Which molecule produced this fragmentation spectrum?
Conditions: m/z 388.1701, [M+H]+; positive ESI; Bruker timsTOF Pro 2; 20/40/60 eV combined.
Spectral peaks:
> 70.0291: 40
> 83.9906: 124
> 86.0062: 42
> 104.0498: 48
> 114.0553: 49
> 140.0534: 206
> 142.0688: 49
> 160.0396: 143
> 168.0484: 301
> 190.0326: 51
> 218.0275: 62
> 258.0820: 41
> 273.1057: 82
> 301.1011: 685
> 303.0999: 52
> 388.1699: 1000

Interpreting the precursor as [M+H]+ gives M = 388.1701 - 1.0073, i.e. 387.1628 Da.
93 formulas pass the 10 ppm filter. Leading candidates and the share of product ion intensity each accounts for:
C11H27FN7O3PS +2.7 ppm, 82%
C20H25N3O3S +3.0 ppm, 95%
C12H21N9O6 +3.5 ppm, 74%
C10H23F2N9O3S +4.0 ppm, 83%
Consensus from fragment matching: C20H25N3O3S (+3.0 ppm error, RDBE 10).
Here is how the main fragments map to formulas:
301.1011 C16H17N2O2S+, loss of morpholine (C4H9NO)
168.0484 C8H10NOS+, loss of C12H16N2O2
160.0396 C9H6NO2+, loss of C11H20N2OS
140.0534 C7H10NS+, loss of C13H16N2O3
83.9906 C3H2NS+, loss of C17H24N2O3
Pieces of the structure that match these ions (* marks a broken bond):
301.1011 *C(=O)c1cccc(NC(=O)c2cnc(C(C)(C)C)s2)c1C
168.0484 *C(=O)c1cnc(C(C)(C)C)s1
160.0396 *C(=O)Nc1cccc(C(*)=O)c1C
140.0534 *c1cnc(C(C)(C)C)s1
The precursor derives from 2-tert-butyl-N-[2-methyl-3-(morpholine-4-carbonyl)phenyl]-1,3-thiazole-5-carboxamide (C20H25N3O3S), SMILES Cc1c(NC(=O)c2cnc(C(C)(C)C)s2)cccc1C(=O)N1CCOCC1.
